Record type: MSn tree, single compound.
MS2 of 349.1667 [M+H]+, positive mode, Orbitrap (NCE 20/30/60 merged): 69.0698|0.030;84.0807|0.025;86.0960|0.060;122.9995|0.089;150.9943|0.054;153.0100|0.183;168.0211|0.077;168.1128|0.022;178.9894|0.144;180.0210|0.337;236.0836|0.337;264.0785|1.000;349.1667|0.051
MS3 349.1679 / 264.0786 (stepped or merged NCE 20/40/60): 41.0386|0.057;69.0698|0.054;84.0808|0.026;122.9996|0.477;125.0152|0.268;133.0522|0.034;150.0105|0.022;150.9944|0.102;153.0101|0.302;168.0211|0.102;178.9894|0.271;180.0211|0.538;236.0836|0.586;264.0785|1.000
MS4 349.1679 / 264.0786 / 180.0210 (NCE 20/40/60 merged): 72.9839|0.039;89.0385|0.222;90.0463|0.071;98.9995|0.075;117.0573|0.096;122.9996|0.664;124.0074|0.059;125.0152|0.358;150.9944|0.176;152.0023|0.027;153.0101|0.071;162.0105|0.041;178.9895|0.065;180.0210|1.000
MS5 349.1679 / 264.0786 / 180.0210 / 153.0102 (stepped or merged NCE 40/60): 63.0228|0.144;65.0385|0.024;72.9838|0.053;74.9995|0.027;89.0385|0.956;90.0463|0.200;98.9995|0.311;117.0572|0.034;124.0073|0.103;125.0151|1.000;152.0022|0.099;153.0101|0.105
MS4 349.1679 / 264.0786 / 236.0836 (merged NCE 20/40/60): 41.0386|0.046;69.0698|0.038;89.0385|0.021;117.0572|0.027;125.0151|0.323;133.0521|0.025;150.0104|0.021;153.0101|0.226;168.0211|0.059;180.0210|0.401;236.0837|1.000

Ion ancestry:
C19H26ClN2O2+, minus C5H11N gives C14H15ClNO2+, minus C5H8O gives C9H7ClNO+, minus CHN gives C8H6ClO+
C19H26ClN2O2+, minus C5H11N gives C14H15ClNO2+, minus CO gives C13H15ClNO+
{"formula": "C19H25ClN2O2", "smiles": "O=C(Cc1c(Cl)cccc1C(=O)N1CCCCC1)N1CCCCC1"}
